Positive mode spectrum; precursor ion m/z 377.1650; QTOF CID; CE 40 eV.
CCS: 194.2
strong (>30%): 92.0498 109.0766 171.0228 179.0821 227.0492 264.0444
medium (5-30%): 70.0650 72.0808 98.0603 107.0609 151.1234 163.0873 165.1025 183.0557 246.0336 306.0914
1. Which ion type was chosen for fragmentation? [M+H]+
2. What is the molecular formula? C18H24N4O3S
3. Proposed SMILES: CC(C)N(Cc1ccccn1)S(=O)(=O)c1c[nH]c(C(=O)N2CCCC2)c1
